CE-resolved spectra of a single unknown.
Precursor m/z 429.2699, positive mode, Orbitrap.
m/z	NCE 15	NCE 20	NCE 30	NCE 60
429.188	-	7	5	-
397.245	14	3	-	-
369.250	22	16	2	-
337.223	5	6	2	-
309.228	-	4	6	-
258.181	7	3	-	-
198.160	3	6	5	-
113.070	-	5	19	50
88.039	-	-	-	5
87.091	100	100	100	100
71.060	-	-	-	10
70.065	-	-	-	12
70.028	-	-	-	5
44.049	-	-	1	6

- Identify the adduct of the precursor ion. [M+H]+
- Assign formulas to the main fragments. 397.245 C19H33N4O5+, 369.250 C18H33N4O4+, 113.070 C5H9N2O+, 87.091 C4H11N2+, 71.060 C3H7N2+, 70.065 C4H8N+
- Which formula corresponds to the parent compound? C20H36N4O6
- Give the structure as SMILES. CCC(C)C(NC(=O)N1CCN(C(=O)NC(C(=O)OC)C(C)CC)CC1)C(=O)OC
